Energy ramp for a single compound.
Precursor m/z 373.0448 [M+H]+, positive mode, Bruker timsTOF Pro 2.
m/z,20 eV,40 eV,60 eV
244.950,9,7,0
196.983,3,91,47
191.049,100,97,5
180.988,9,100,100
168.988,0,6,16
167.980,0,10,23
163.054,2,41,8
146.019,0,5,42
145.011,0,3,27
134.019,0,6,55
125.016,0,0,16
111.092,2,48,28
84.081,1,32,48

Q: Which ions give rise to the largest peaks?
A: 180.988 C9H6ClS+; 168.988 C8H6ClS+; 146.019 C9H6S+; 145.011 C9H5S+; 125.016 C7H6Cl+; 111.092 C6H11N2+; 84.081 C5H10N+
Q: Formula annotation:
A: C15H17ClN2O3S2
Q: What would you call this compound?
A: 5-chloro-2-methyl-N-(2-oxoazepan-3-yl)-1-benzothiophene-3-sulfonamide
Q: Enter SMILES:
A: Cc1sc2ccc(Cl)cc2c1S(=O)(=O)NC1CCCCNC1=O
